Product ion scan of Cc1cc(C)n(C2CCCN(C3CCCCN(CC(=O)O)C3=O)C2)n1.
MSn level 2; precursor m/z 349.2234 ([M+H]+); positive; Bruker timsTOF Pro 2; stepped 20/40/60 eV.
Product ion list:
{"mz_array": [82.066, 83.074, 84.082, 96.081, 98.097, 100.113, 110.097, 112.076, 124.113, 126.092, 128.071, 142.087, 150.128, 152.144, 171.114, 199.109, 223.145, 225.161, 253.155, 349.224], "intensity_array": [44, 34, 103, 60, 184, 21, 50, 116, 27, 24, 26, 162, 27, 116, 22, 49, 94, 40, 764, 1000]}
